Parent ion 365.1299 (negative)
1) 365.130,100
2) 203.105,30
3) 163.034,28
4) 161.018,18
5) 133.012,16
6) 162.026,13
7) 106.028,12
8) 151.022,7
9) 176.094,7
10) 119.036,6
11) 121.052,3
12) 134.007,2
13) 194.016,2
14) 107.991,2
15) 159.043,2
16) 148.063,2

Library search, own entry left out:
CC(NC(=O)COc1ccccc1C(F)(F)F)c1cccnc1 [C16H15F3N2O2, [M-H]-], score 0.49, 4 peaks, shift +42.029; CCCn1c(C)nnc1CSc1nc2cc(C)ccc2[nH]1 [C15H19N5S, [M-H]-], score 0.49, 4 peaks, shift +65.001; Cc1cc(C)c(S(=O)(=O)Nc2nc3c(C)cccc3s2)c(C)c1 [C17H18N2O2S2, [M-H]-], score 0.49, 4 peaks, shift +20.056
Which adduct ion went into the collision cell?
[M-H]-
Formula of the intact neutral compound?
C17H18N8S
Assign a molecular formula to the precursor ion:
C17H17N8S-
Key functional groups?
tertiary amine; piperazine; thiophene; pyrazole
Proposed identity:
1-{[3-(THIOPHEN-2-YL)-1H-PYRAZOL-4-YL]METHYL}-4-{[1,2,4]TRIAZOLO[4,3-B]PYRIDAZIN-7-YL}PIPERAZINE
Structure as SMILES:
c1csc(-c2[nH]ncc2CN2CCN(c3cnn4cnnc4c3)CC2)c1
Instrument:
Orbitrap ID-X
Energy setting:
merged NCE 20/45/60
